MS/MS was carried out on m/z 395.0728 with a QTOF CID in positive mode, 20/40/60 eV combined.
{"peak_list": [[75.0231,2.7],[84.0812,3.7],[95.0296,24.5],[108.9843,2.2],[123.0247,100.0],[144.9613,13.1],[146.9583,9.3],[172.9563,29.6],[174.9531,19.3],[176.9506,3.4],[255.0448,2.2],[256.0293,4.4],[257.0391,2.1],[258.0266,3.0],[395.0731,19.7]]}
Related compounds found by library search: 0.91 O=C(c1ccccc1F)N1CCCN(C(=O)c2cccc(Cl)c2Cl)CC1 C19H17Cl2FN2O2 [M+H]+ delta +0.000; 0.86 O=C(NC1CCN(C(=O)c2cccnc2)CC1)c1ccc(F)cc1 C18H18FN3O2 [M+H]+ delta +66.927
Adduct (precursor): [M+H]+
Neutral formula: C19H17Cl2FN2O2
Assign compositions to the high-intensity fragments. 256.0293 C12H12Cl2NO+, 123.0247 C7H4FO+, 95.0296 C6H4F+
Functional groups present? amide, benzene ring, piperidine, aryl fluoride, aryl chloride
Which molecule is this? N-[1-(3,4-dichlorobenzoyl)piperidin-4-yl]-4-fluorobenzamide
Structure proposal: O=C(NC1CCN(C(=O)c2ccc(Cl)c(Cl)c2)CC1)c1ccc(F)cc1
